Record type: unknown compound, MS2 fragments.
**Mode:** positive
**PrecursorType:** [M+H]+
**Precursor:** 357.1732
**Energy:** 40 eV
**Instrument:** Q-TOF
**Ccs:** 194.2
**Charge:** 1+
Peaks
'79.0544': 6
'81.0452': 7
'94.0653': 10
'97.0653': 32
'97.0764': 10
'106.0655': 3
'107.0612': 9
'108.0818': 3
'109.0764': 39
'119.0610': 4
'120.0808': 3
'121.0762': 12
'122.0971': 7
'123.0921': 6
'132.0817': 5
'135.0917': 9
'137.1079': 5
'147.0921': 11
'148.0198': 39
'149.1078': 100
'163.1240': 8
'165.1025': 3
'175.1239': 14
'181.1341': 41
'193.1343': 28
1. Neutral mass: 356.1649
2. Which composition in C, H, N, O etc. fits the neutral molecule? C19H21FN4O2
3. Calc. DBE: 11
4. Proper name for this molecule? 3-cyano-N-{[(2R,3S)-2-(1-ethyl-1H-pyrazol-4-yl)oxan-3-yl]methyl}-4-fluorobenzamide
5. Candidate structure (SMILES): N(CC1CCCOC1c1cnn(CC)c1)C(=O)c1ccc(F)c(C#N)c1
